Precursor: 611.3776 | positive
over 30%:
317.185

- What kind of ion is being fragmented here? [2M+Na]+
- Give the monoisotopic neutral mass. 294.1943
- From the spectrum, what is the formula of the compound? C16H26N2O3
- Instrument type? Bruker timsTOF Pro 2
- Energy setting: 40 eV
- Collision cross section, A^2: 255.5
